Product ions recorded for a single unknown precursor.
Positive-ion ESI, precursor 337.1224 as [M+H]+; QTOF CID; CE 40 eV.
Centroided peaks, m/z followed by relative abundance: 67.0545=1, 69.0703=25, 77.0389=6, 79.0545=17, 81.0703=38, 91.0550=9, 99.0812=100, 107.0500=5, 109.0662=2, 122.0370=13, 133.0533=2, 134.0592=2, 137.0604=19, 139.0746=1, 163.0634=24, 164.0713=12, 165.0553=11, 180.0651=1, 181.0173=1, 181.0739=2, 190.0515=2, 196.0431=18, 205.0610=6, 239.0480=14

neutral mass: 336.1144
precursor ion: C16H21N2O4S+
fragments: 239.0480 C10H11N2O3S+, 137.0604 C8H9O2+, 122.0370 C7H6O2+, 99.0812 C6H11O+, 91.0550 C7H7+, 81.0703 C6H9+, 79.0545 C6H7+, 69.0703 C5H9+
diagnostic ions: 77.0389 = phenyl
formula: C16H20N2O4S
rdbe: 8
groups: methoxy; thioether; benzene ring
smiles: COc1cc(OC)cc(-c2nnc(SCC3CCOCC3)o2)c1
